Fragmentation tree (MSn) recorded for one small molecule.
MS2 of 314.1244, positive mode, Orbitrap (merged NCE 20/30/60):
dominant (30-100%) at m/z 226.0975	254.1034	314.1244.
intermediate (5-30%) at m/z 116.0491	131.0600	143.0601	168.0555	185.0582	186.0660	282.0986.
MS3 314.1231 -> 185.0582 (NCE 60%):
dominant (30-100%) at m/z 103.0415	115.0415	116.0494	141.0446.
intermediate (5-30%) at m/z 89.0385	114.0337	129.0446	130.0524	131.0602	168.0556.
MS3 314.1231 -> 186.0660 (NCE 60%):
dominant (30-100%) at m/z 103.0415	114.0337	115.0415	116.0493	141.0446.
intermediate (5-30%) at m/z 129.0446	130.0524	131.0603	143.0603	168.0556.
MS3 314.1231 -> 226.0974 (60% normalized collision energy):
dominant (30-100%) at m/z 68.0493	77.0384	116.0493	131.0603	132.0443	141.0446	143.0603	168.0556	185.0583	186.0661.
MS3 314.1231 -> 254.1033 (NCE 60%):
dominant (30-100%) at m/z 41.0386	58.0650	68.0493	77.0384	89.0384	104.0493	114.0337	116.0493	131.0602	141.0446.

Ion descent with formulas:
C15H16N5O3+ -(C2H4O2)-> C13H12N5O+
adduct: [M+H]+
formula: C15H15N5O3
smiles: C(=O)(OC)C(CC)n1cnc2c(nnn2-c2ccccc2)c1=O
